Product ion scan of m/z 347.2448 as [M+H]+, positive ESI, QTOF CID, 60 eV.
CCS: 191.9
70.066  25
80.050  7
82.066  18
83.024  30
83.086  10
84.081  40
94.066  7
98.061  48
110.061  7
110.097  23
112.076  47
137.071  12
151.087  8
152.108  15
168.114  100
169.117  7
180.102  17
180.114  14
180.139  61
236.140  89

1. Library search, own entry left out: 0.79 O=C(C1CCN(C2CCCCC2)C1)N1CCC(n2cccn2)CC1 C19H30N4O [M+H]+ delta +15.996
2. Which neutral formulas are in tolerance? C12H30N10S (-0.1 ppm), C19H30N4O2 (+1.9 ppm), C17H35N2O3P (-2.9 ppm), C12H27FN10O (+6.3 ppm); 18 CHNOPSFCl formulas within 10 ppm
3. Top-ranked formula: C19H30N4O2
4. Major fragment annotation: 236.140 C12H18N3O2+, 180.139 C11H18NO+, 168.114 C8H14N3O+
5. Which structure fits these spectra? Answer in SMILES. Cc1noc(C2CCN(C(=O)C3CCN(C4CCCCC4)C3)CC2)n1
